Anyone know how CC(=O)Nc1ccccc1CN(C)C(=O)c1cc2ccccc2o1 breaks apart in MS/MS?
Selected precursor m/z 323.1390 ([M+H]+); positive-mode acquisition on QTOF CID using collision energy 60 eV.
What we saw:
# DOMINANT
106.065 [C7H8N+]
# INTERMEDIATE
77.039 [C6H5+] 79.054 [C6H7+] 130.066 [C9H8N+]
# MINOR
145.029 [C9H5O2+] 148.077 [C9H10NO+]
